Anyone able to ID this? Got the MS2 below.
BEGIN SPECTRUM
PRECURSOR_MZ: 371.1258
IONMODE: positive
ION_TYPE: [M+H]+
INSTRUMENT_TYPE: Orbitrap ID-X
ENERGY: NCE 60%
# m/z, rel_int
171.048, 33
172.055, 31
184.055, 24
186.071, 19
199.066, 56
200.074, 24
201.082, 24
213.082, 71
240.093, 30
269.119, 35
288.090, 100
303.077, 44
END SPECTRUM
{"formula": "C17H15FN6O3", "groups": "alcohol, carbamate, benzene ring, pyridine, aryl fluoride", "name": "Tedizolid", "smiles": "Cn1nnc(-c2ccc(-c3ccc(N4CC(CO)OC4=O)cc3F)cn2)n1"}
